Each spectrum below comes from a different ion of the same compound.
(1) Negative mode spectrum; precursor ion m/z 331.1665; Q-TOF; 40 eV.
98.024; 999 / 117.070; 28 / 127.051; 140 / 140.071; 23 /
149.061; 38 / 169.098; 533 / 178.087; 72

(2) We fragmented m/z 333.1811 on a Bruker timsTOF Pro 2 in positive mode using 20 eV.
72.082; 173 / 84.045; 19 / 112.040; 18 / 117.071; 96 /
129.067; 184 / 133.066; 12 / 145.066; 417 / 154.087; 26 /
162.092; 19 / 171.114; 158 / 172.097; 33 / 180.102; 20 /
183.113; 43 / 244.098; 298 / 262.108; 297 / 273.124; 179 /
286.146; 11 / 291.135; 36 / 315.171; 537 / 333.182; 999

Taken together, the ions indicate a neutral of 332.1738 from 331.1665 as [M-H]-, 332.1738 from 333.1811 as [M+H]+.
Molecular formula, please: C18H24N2O4. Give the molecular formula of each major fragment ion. from the [M-H]- precursor, 178.087 C10H12NO2-, 169.098 C8H13N2O2-, 149.061 C9H9O2-, 127.051 C5H7N2O2-, 98.024 C4H4NO2-. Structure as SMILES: CC(C)N1CC(C(=O)NCC(Cc2ccccc2)C(=O)O)CC1=O. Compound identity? 2-benzyl-3-{[5-oxo-1-(propan-2-yl)pyrrolidin-3-yl]formamido}propanoic acid.
